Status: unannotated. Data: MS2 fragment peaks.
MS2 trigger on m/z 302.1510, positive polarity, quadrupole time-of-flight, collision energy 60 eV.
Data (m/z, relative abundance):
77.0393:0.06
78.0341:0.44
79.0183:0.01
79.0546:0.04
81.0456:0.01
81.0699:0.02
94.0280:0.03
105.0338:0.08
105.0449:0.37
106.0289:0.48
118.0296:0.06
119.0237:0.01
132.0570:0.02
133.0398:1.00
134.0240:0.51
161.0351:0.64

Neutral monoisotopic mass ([M+H]+): 302.1510 - 1.0073 = 301.1437 Da
A 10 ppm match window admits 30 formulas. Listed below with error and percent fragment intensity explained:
C9H19N9OS +1.3 ppm, 84%
C16H19N3O3 +3.6 ppm, 97%
C11H20ClN7O +6.4 ppm, 73%
C10H20N7O2P +7.0 ppm, 83%
C9H16FN9O2 +8.7 ppm, 82%
Assigned: C16H19N3O3; ppm error +3.6; rings + double bonds 9.
Which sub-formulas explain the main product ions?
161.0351 C8H5N2O2+, loss of C8H15NO
133.0398 C7H5N2O+, loss of C9H15NO2
118.0296 C7H4NO+, loss of C9H16N2O2
106.0289 C6H4NO+, loss of C10H16N2O2
105.0449 C6H5N2+, loss of C10H15NO3
105.0338 C7H5O+, loss of C9H15N3O2
79.0546 C6H7+, loss of C10H13N3O3
78.0341 C5H4N+, loss of C11H16N2O3
77.0393 C6H5+, loss of C10H15N3O3
The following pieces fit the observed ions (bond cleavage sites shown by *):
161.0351 *C(=O)c1cc(-c2ccoc2)n[nH]1
133.0398 *c1cc(-c2ccoc2)n[nH]1
79.0546 *CC(*)C1CCC1
Conclusion: 3-cyclobutyl-4-[3-(furan-3-yl)-1H-pyrazole-5-carbonyl]morpholine, C16H19N3O3, O=C(c1cc(-c2ccoc2)n[nH]1)N1CCOCC1C1CCC1.
